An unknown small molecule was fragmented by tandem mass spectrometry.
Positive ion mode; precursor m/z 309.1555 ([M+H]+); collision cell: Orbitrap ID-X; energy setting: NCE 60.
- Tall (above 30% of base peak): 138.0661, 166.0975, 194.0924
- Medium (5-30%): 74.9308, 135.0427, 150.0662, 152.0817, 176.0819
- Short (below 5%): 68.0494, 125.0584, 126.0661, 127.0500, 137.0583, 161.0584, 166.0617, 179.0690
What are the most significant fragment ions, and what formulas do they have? 194.0924 C9H12N3O2+; 176.0819 C9H10N3O+; 166.0975 C8H12N3O+; 150.0662 C7H8N3O+; 138.0661 C6H8N3O+
What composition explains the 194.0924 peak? C9H12N3O2+
What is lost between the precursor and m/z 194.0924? C5H9NO2
What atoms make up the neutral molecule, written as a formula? C14H20N4O4
rdbe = 7
Deduced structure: COc1cnc(N2CCOC(C(=O)N3CCOCC3)C2)nc1
